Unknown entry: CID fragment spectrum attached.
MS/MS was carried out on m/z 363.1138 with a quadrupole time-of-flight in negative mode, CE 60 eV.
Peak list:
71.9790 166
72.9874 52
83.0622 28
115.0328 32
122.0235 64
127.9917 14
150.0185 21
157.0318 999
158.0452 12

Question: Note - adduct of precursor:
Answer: [M-H]-
Question: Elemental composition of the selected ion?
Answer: C16H19N4O4S-
Question: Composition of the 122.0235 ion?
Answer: C6H4NO2-
Question: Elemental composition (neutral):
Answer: C16H20N4O4S
Question: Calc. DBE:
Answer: 9
Question: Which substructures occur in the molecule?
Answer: amide, phenol, thioether, benzene ring
Question: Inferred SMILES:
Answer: CCCn1c(O)nnc1SC(C)C(=O)Nc1ccc2c(c1)OCCO2
